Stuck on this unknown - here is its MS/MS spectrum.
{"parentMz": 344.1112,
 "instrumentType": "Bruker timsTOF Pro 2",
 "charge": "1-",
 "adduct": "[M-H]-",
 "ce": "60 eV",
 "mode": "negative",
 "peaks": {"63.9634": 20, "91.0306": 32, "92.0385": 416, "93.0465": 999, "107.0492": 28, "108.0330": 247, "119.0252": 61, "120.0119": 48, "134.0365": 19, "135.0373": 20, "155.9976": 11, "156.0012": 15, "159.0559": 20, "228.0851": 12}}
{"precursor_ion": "C14H22N3O3S2-", "fragments": "119.0252 C6H3N2O-; 93.0465 C5H5N2-; 92.0385 C5H4N2-", "formula": "C14H23N3O3S2", "rdbe": "5", "groups": "amide, sulfonamide, thioether, pyridine", "name": "N-[5-(tert-butylsulfamoyl)pyridin-2-yl]-2-(methylsulfanyl)butanamide", "smiles": "CCC(SC)C(=O)Nc1ccc(S(=O)(=O)NC(C)(C)C)cn1"}
